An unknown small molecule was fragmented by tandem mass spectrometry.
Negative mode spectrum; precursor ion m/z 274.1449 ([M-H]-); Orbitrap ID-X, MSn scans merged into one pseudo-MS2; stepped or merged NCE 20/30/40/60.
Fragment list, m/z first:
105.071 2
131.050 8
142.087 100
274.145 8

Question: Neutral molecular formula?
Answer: C16H21NO3
Question: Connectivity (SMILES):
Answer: Cc1ccccc1CC(=O)N1CCC(CC(=O)O)CC1
